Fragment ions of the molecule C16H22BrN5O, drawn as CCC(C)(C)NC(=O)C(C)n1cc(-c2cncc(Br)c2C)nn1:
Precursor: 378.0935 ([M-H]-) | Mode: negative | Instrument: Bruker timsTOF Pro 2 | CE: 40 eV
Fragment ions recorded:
strong (>30%): 78.920 208.971
medium (5-30%): 207.964
weak (<5%): 237.003 280.004
CCS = 186.4
